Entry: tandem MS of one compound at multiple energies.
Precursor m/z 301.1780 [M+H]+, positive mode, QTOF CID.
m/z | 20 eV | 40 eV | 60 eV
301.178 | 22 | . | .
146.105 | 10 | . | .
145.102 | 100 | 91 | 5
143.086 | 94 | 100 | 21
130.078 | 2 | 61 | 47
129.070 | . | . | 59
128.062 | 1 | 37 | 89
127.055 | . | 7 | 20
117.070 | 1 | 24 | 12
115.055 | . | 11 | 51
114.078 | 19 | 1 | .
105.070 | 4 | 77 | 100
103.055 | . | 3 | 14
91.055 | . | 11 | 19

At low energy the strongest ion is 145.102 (C11H13+), but at high energy 105.070 (C8H9+) outgrows it.
fragments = 145.102 C11H13+, 143.086 C11H11+, 130.078 C10H10+, 129.070 C10H9+, 128.062 C10H8+, 127.055 C10H7+, 117.070 C9H9+, 115.055 C9H7+
formula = C15H20N6O
smiles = c1cc(C)ccc1CC1CN(C(=O)NCc2nnn(C)n2)C1
